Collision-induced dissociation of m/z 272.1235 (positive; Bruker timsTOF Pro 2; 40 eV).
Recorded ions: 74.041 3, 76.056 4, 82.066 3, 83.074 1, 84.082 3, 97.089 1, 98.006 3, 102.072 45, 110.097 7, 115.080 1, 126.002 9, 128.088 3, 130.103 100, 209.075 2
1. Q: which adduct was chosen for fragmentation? [M+H]+
2. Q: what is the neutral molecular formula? C12H18FN3OS
3. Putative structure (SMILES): Cc1cc(C(=O)NC2CCCN(CCF)C2)ns1
